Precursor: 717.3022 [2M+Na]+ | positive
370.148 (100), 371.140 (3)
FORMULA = C14H20F3N5O2
INSTRUMENT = Bruker timsTOF Pro 2
COLLISION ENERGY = 20 eV
CCS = 261.8
